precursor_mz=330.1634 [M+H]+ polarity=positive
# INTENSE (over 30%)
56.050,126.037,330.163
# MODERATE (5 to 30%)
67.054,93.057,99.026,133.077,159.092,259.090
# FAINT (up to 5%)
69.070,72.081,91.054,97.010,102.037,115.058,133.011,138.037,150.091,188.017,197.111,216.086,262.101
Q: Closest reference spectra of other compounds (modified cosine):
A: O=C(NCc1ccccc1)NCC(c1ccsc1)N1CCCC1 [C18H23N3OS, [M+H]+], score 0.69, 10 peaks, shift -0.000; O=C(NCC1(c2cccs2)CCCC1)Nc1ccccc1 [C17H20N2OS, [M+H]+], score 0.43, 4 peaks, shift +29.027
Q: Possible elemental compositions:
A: C18H23N3OS (-0.2 ppm), C16H25FNO3P (+1.6 ppm), C13H23F4N3S (+3.8 ppm), C13H18F3N7 (-4.4 ppm); 17 CHNOPSFCl formulas within 5 ppm
Q: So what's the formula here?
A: C18H23N3OS
Q: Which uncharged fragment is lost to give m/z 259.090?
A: C4H9N
Q: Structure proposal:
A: Cc1nc2ccccc2n1C1CN(C(=O)CSC2CCCC2)C1
Q: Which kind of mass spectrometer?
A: Orbitrap ID-X
Q: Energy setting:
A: NCE 20/30/45/60 merged
